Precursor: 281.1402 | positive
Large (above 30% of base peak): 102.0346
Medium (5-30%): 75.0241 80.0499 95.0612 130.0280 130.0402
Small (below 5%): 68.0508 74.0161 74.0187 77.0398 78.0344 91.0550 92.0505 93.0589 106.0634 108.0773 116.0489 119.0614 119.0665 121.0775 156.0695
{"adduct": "[M+H]+", "neutral_mass": "280.1324", "candidate_formulas": "C13H25FOS2 (-0.6 ppm), C8H18ClFN8 (+0.8 ppm), C16H16N4O (+1.8 ppm), C10H21ClN4O3 (+9.7 ppm); 19 CHNOPSFCl formulas within 10 ppm", "formula": "C16H16N4O", "precursor_ion": "C16H17N4O+", "fragments": "130.0402 C7H4N3+, 102.0346 C7H4N+, 95.0612 C5H7N2+", "diagnostic_ions": "77.0398 = phenyl", "groups": "amide, nitrile, benzene ring, pyrrolidine, pyrazole", "smiles": "Cn1cc(C2CCCN2C(=O)c2cccc(C#N)c2)cn1", "instrument": "Bruker timsTOF Pro 2", "collision_energy": "60 eV", "ccs": "236.9"}
